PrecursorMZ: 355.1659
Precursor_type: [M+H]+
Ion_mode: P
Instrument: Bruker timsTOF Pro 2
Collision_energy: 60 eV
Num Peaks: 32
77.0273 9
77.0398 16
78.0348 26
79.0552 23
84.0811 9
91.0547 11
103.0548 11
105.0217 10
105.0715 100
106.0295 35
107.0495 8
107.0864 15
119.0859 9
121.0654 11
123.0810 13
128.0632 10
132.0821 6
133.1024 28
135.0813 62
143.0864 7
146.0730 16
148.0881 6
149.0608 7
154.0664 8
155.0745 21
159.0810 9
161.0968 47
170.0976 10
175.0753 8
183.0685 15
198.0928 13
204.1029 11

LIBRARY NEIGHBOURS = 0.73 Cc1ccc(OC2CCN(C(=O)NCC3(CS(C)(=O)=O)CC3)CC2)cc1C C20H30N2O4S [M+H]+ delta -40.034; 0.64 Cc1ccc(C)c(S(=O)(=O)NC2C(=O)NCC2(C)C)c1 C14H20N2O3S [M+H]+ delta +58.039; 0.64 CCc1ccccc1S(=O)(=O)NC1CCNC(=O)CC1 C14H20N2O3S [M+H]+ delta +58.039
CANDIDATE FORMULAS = C20H22N2O4 (+1.9 ppm), C14H24F2N2O6 (-4.6 ppm), C10H23ClF4N6O (+8.0 ppm); 65 CHNOPSFCl formulas within 10 ppm
FORMULA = C20H22N2O4
FRAGMENTS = 161.0968 C11H13O+, 135.0813 C9H11O+, 105.0715 C8H9+
SMILES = Cc1ccc(OC2CCN(C(=O)c3ccc(C(=O)O)nc3)CC2)cc1C
NAME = 5-[4-(3,4-dimethylphenoxy)piperidine-1-carbonyl]pyridine-2-carboxylic acid
